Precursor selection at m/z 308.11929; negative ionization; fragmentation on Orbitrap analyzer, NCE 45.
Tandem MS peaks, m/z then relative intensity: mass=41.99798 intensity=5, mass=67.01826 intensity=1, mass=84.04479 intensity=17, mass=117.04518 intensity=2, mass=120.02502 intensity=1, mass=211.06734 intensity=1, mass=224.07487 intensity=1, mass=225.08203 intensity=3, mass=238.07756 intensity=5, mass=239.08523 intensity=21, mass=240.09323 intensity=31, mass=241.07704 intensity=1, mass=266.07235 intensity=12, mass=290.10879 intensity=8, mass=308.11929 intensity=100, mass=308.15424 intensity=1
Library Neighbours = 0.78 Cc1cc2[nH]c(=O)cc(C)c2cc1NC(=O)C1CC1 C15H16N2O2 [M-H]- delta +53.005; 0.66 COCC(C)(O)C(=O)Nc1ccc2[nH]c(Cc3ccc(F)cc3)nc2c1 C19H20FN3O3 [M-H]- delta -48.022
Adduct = [M-H]-
Formula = C18H16FN3O
Fragments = 290.10879 C18H13FN3-, 240.09323 C14H11FN3-, 239.08523 C14H10FN3-, 238.07756 C14H9FN3-, 84.04479 C4H6NO-
Neutral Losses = H2O (water) to 290.10879
Diagnostic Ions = 41.99798 = cyanate
Class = Imidazoles
Smiles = Cc1ccn2c(NC(=O)C3CC3)c(-c3ccc(F)cc3)nc2c1
